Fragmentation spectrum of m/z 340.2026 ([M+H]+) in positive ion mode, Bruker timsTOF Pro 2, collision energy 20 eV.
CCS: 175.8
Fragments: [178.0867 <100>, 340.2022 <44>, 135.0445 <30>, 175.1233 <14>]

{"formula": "C20H25N3O2", "smiles": "C(C1CCN(C)C1c1cccnc1)N(C)Cc1cccc2c1OCO2", "name": "[(1,3-dioxaindan-4-yl)methyl](methyl){[(2R,3S)-1-methyl-2-(pyridin-3-yl)pyrrolidin-3-yl]methyl}amine"}
